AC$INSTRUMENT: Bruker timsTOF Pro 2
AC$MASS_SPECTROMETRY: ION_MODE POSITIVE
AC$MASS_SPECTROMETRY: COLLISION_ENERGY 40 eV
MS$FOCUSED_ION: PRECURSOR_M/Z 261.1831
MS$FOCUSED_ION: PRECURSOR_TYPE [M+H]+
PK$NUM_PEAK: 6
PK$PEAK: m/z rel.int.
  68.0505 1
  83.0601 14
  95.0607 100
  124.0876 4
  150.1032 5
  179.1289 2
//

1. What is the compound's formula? C13H20N6
2. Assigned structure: CCc1nc2n(n1)CC(NCc1cncn1C)CC2
